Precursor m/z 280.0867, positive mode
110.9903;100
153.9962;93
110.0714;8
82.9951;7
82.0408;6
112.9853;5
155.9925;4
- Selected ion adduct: [M+H]+
- exact_mass_neutral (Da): 279.0790
- Formulas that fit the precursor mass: C12H19Cl2NO2 (+0.5 ppm), C11H13N5O2S (+1.5 ppm), C8H14FN5O3S (-2.6 ppm), C10H15ClFN3O3 (+3.0 ppm), C8H12ClF2N7 (-5.9 ppm); 28 CHNOPSFCl formulas within 10 ppm
- Which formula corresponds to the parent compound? C11H13N5O2S
- What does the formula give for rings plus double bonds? 8
- Proposed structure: CCn1ncnc1CNC(=O)c1ccc(C(N)=O)s1
- Instrument: Bruker timsTOF Pro 2
- Which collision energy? 40 eV
- CCS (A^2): 166.2
